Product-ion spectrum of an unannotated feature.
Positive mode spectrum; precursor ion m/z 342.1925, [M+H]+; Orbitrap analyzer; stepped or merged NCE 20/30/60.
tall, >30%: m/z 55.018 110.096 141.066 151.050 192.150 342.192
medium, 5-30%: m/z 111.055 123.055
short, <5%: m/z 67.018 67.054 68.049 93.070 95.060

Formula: C18H23N5O2. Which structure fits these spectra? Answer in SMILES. Cc1cnn(C2CC3CCC(C2)N3C(=O)Cn2cnc(C)cc2=O)c1.
